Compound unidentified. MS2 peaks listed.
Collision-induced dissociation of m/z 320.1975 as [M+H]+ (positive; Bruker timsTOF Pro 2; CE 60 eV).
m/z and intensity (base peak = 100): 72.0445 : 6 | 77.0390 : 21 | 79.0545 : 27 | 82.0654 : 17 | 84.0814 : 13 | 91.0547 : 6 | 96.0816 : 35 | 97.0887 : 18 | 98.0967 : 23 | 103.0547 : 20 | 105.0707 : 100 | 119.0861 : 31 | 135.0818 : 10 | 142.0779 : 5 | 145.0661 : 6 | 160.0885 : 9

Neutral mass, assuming [M+H]+: 320.1975 - 1.0073 = 319.1902 Da.
Elemental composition C17H25N3O3 (+2.0 ppm, RDBE 7), picked from 16 formulas within 10 ppm.
What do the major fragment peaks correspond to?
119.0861 C9H11+, loss of C8H15N3O3
105.0707 C8H9+, loss of C9H17N3O3
98.0967 C6H12N+, loss of C11H14N2O3
96.0816 C6H10N+, loss of C11H16N2O3
79.0545 C6H7+, loss of C11H19N3O3
The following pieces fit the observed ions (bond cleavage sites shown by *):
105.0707 *c1cc(C)ccc1C
98.0967 *CN1CCC(*)CC1
96.0816 *CN1CCC(*)CC1
Answer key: {3-[4-(2,5-dimethylphenoxy)piperidin-1-yl]propanoyl}urea (C17H25N3O3); SMILES Cc1ccc(C)c(OC2CCN(CCC(=O)NC(N)=O)CC2)c1
